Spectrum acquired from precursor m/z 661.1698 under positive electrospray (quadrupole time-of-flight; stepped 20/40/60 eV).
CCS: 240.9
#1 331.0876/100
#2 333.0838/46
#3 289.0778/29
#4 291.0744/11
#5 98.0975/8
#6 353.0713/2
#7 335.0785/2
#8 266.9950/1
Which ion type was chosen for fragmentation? [2M+H]+. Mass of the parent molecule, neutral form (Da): 330.0805. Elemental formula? C14H19ClN2O3S. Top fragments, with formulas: 331.0876 C14H20ClN2O3S+, 98.0975 C6H12N+. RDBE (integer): 6. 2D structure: CC(=O)N1CCC(CNS(=O)(=O)c2cccc(Cl)c2)CC1. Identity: N-[(1-acetylpiperidin-4-yl)methyl]-3-chlorobenzene-1-sulfonamide.
